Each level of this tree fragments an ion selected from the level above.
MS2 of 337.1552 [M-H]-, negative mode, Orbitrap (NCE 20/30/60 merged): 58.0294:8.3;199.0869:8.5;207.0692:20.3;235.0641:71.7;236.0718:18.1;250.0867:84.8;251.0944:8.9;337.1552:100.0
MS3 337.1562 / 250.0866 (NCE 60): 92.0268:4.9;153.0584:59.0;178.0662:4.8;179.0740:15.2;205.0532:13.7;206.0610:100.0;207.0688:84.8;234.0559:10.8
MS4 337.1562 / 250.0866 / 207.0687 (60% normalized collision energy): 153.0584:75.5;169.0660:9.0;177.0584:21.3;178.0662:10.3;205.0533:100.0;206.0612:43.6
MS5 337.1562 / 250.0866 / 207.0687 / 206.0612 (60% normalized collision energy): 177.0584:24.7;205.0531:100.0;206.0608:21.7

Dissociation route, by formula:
C20H21N2O3-, minus C4H9NO gives C16H12NO2-, minus C2H3O gives C14H9NO-, minus H gives C14H8NO-
- Molecular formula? C20H22N2O3
- Tentative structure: COc1cccc(C(CNC(C)=O)c2c[nH]c3ccccc23)c1OC
